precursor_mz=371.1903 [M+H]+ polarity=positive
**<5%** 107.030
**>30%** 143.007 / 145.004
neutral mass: 370.1823
candidate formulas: C12H28ClFN8S (0.0 ppm), C19H28ClFN2O2 (+1.9 ppm), C25H23FN2 (-4.1 ppm), C14H31ClN4O3S (+6.7 ppm), C22H24F2N2O (-7.1 ppm); 62 CHNOPSFCl formulas within 10 ppm
formula: C19H28ClFN2O2
fragments: 143.007 C7H5ClF+
smiles: COC1(CNC2CCN(Cc3c(F)cccc3Cl)CC2)CCOCC1
instrument: Bruker timsTOF Pro 2
collision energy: 60 eV
ccs: 181.2
